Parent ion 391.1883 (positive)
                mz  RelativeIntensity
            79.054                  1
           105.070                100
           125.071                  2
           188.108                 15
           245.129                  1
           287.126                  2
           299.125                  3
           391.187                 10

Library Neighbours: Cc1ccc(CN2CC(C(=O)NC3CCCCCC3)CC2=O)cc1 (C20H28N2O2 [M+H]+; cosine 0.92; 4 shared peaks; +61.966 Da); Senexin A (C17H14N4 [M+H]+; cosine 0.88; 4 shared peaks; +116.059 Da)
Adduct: [M+H]+
Neutral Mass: 390.1804
Formula: C21H22N6O2
Precursor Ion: C21H23N6O2+
Fragments: 188.108 C12H14NO+; 105.070 C8H9+
Smiles: Cc1ccc(CN2C(=O)CCC2C(=O)NCc2nnnn2-c2ccccc2)cc1
Name: 1-[(4-methylphenyl)methyl]-5-oxo-N-[(1-phenyl-1H-1,2,3,4-tetrazol-5-yl)methyl]pyrrolidine-2-carboxamide
Instrument: Bruker timsTOF Pro 2
Collision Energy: 20 eV
Ccs: 190.9
